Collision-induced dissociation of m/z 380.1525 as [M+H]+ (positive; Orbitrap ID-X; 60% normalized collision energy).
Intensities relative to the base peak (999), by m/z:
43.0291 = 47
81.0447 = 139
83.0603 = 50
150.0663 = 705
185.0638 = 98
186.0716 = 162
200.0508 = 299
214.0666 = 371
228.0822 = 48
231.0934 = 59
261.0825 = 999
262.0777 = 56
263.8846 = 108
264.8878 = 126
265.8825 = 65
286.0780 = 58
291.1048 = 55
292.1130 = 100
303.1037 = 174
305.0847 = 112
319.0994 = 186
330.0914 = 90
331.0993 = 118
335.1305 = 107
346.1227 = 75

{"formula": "C20H18FN5O2", "name": "NVP-HSP990", "smiles": "COc1cccc(-c2cc(F)ccc2C2Cc3nc(N)nc(C)c3C(=O)N2)n1"}
